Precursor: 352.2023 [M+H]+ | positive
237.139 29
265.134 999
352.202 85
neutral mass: 351.1947
formula: C21H25N3O2
fragments: 265.134 C17H17N2O+
smiles: c1ccccc1N1CCC(Nc2ccccc2CN2CCOCC2)C1=O
instrument: Bruker timsTOF Pro 2
collision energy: 20 eV
ccs: 183.6
